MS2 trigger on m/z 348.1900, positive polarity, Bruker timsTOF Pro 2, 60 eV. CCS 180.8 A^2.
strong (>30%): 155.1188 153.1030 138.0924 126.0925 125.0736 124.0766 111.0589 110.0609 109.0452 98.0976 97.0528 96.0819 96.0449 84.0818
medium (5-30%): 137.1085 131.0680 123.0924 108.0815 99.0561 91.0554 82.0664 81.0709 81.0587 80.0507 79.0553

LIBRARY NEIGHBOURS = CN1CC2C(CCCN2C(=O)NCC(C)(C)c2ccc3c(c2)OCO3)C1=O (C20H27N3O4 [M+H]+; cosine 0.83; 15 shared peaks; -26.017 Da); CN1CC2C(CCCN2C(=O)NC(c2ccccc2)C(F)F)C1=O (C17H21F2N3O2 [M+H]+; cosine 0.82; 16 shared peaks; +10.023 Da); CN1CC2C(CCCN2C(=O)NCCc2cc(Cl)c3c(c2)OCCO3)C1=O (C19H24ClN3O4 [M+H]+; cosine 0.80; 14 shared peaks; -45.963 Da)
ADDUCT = [M+H]+
FORMULA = C16H24F3N3O2
SMILES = CN1CC2C(CCCN2C(=O)NC(C2CCCC2)C(F)(F)F)C1=O
